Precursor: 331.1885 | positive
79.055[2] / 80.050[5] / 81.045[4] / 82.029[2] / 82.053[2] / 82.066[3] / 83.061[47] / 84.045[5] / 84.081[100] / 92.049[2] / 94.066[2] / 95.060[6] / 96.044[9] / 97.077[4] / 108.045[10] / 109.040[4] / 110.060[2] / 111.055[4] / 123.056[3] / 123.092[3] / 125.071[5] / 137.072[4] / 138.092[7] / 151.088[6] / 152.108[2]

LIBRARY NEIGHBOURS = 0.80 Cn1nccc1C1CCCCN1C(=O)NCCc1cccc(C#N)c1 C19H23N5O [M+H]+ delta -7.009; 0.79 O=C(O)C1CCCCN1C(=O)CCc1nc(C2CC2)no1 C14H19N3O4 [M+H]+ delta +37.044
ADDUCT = [M+H]+
FORMULA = C16H22N6O2
PRECURSOR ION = C16H23N6O2+
SMILES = O=C(CCCc1nc(C2CC2)no1)N1CCCC(n2cncn2)C1
INSTRUMENT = Bruker timsTOF Pro 2
COLLISION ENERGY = 60 eV
CCS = 172.3
